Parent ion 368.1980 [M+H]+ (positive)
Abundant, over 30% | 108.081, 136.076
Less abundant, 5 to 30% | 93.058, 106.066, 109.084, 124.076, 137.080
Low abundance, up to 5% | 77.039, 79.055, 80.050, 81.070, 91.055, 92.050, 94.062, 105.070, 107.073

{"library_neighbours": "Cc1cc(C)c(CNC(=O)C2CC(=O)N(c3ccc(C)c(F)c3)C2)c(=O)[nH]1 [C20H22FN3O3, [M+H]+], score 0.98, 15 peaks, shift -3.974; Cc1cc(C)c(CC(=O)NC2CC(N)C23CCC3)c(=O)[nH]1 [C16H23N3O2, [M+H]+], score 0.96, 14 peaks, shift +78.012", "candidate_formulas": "C14H31ClN5O2P (+0.9 ppm), C21H25N3O3 (+3.1 ppm), C18H26F5NO (-7.4 ppm), C14H30N3O6P (+9.5 ppm), C13H24F3N7O2 (-9.9 ppm); 47 CHNOPSFCl formulas within 10 ppm", "formula": "C21H25N3O3", "smiles": "Cc1cc(C)c(CNC(=O)C2CC(=O)N(CCc3ccccc3)C2)c(=O)[nH]1", "instrument": "Bruker timsTOF Pro 2", "collision_energy": "60 eV", "ccs": "184.3"}
